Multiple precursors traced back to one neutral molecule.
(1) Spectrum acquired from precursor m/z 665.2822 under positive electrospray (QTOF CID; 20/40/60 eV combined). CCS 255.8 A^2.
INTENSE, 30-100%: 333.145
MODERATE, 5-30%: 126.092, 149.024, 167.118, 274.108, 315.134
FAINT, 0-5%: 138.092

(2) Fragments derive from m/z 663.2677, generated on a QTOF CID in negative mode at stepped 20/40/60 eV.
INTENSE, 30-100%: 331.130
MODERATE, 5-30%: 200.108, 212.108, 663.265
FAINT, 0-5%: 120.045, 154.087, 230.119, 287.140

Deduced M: 332.1375 from 665.2822 as [2M+H]+, 332.1375 from 663.2677 as [2M-H]-.
{"formula": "C17H20N2O5", "fragments": "from the [2M+H]+ precursor, 333.145 C17H21N2O5+; 315.134 C17H19N2O4+; 274.108 C15H16NO4+; 167.118 C9H15N2O+; 149.024 C8H5O3+", "smiles": "CNC(=O)C12CCOCC1CN(C(=O)c1cccc(C(=O)O)c1)C2"}
